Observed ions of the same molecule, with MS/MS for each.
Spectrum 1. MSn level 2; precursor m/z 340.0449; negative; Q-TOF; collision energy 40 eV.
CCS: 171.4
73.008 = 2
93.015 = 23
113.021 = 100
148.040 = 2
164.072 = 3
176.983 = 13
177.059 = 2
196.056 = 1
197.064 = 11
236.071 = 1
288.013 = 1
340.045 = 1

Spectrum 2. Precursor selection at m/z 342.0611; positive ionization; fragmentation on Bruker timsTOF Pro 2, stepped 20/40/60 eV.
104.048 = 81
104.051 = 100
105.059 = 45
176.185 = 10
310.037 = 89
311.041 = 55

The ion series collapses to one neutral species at 341.0522 from 340.0449 as [M-H]-, 341.0538 from 342.0611 as [M+H]+.
Formula: C15H13F2NO4S
Fragments: from the [M-H]- precursor, 176.983 C6H3F2O2S-; 113.021 C6H3F2-; 93.015 C6H2F-
Smiles: COC(=O)c1ccc(C)c(NS(=O)(=O)c2ccc(F)cc2F)c1
Name: methyl 3-(2,4-difluorobenzenesulfonamido)-4-methylbenzoate
